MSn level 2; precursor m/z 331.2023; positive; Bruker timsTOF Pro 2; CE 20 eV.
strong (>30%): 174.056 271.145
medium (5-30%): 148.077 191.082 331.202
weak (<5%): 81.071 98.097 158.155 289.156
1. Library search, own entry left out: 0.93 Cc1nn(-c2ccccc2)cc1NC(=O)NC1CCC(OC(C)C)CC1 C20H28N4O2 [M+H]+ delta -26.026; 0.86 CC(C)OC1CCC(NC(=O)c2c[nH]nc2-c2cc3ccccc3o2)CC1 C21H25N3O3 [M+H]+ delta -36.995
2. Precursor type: [M+H]+
3. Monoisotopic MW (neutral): 330.1943
4. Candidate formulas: C19H26N2O3 (+2.1 ppm), C17H31O4P (-2.9 ppm), C9H27FN8O2S (-3.5 ppm), C15H30F3O2P (+4.5 ppm); 25 CHNOPSFCl formulas within 10 ppm
5. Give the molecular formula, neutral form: C19H26N2O3
6. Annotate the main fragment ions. 271.145 C16H19N2O2+; 191.082 C10H11N2O2+; 174.056 C10H8NO2+; 158.155 C9H20NO+; 148.077 C9H10NO+
7. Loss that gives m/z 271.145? C3H8O
8. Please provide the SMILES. COc1ccc2[nH]c(C(=O)NC3CCC(OC(C)C)CC3)cc2c1
9. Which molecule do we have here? 5-methoxy-N-[4-(propan-2-yloxy)cyclohexyl]-1H-indole-2-carboxamide
